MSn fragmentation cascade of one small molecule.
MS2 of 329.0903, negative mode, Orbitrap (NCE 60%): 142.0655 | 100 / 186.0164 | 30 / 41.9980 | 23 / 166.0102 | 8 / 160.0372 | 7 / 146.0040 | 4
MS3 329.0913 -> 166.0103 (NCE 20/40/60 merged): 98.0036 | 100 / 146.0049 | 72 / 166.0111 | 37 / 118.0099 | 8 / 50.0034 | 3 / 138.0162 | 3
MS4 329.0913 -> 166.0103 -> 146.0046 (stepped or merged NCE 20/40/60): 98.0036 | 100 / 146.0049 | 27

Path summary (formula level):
C18H12F3N2O- -(C10H10FN)-> C8H2F2NO- -(FH)-> C8HFNO-
ADDUCT	[M-H]-
FORMULA	C18H13F3N2O
SMILES	Cc1nc2ccccc2cc1C(=O)Nc1ccc(C(F)(F)F)cc1
